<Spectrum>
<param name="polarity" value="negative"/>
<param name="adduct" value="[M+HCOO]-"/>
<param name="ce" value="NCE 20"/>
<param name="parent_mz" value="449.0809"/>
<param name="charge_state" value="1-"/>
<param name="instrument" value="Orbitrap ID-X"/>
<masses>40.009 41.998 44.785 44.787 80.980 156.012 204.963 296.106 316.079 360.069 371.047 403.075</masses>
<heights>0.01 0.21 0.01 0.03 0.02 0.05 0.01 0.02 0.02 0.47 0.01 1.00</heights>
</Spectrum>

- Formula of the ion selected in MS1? C15H21N4O8S2-
- Any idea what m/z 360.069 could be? C13H18N3O5S2-
- Informative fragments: 41.998 = cyanate
- What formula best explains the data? C14H20N4O6S2
- Predicted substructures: ester, amide, imide, methoxy, tertiary amine, sulfonamide, urea
- Compound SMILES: COC(=O)c1csc(S(=O)(=O)N2CCN(C(C)C(=O)NC(N)=O)CC2)c1
